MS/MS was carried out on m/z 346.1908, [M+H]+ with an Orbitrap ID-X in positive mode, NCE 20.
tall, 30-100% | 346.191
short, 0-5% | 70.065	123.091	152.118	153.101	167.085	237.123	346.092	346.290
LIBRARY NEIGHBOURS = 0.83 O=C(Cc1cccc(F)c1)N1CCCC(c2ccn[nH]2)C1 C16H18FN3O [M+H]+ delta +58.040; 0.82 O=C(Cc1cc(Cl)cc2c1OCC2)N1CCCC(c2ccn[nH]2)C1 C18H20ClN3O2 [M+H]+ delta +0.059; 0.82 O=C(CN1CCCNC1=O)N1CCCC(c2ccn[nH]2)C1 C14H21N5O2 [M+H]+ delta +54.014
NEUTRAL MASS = 345.1841
FORMULA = C22H23N3O
SMILES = Cc1nccn1CC1CN(C(=O)C(c2ccccc2)c2ccccc2)C1
